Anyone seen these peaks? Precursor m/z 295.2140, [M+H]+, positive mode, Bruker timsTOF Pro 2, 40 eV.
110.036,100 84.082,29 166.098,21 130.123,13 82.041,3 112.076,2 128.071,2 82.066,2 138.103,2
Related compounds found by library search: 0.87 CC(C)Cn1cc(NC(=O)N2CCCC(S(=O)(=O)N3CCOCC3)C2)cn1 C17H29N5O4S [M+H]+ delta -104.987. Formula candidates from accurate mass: C8H26N10S (+1.6 ppm), C13H31N2O3P (-1.7 ppm), C15H26N4O2 (+3.9 ppm), C10H27ClN8 (+6.8 ppm); 11 CHNOPSFCl formulas within 10 ppm. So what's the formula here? C15H26N4O2. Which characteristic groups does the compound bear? urea; pyrrolidine; pyrazole. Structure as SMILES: CCOCC1CCN(C(=O)Nc2cnn(CC(C)C)c2)C1.
